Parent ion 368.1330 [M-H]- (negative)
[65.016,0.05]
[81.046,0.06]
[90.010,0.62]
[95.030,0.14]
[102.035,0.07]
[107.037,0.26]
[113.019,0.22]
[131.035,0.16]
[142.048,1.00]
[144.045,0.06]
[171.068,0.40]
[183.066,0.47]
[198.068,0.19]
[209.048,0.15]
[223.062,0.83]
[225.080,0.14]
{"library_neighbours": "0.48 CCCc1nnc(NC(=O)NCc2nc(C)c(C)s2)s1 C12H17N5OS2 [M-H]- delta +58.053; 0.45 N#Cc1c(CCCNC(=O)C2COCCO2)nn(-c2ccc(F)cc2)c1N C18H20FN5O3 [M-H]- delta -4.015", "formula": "C19H17F2N5O", "fragments": "223.062 C12H7N4O-; 209.048 C11H5N4O-; 198.068 C11H8N3O-; 183.066 C10H7N4-; 171.068 C9H7N4-; 142.048 C7H6F2N-; 113.019 C6H3F2-; 95.030 C6H4F-", "smiles": "Cc1nc2c(C#N)cnn2c(C)c1CCC(=O)N(C)c1cc(F)ccc1F", "instrument": "Bruker timsTOF Pro 2", "collision_energy": "60 eV", "ccs": "176.5"}
